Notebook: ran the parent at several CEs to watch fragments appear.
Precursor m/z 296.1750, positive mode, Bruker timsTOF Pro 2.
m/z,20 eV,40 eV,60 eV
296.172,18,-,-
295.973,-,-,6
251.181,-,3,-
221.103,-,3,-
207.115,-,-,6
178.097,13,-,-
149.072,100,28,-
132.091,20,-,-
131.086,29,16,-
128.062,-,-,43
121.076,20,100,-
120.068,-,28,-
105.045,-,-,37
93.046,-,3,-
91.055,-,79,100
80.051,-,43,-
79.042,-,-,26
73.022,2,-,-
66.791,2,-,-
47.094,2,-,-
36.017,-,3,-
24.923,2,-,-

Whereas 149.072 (C8H9N2O+) is the most intense fragment under gentle conditions, 91.055 (C7H7+) prevails under harsh ones.
1. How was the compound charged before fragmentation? [M+H]+
2. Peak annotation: 178.097 C9H12N3O+; 149.072 C8H9N2O+; 131.086 C10H11+; 128.062 C10H8+; 121.076 C7H9N2+; 120.068 C7H8N2+; 105.045 C6H5N2+; 91.055 C7H7+
3. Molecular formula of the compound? C18H21N3O
4. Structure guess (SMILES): O=C(NCC1CC1c1ccccc1)c1cnn(C)c1C1CC1
